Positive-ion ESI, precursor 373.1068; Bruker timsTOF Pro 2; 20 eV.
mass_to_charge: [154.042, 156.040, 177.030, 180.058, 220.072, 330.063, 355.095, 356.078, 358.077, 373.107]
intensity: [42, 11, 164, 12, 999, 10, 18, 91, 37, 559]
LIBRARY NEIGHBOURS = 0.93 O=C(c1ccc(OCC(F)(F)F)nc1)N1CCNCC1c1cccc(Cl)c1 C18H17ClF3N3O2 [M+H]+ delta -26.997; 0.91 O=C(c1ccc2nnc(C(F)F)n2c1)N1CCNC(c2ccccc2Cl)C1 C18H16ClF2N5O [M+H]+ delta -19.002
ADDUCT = [M+H]+
FORMULA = C18H17ClN4O3
PRECURSOR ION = C18H18ClN4O3+
FRAGMENTS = 356.078 C18H15ClN3O3+; 220.072 C10H10N3O3+; 177.030 C8H5N2O3+; 154.042 C8H9ClN+
SMILES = C(=O)(c1cnc2c(c1)NC(=O)CO2)N1CCNC(c2ccccc2Cl)C1
